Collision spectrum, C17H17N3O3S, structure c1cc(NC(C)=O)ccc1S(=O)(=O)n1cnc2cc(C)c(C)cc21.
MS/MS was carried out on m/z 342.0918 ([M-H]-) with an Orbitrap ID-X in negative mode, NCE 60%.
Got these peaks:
mz,intensity,formula
92.050,4,C6H6N-
94.030,4,
122.025,9,
133.053,36,C8H7NO-
134.025,9,
136.040,2,
145.077,100,C9H9N2-
149.048,18,
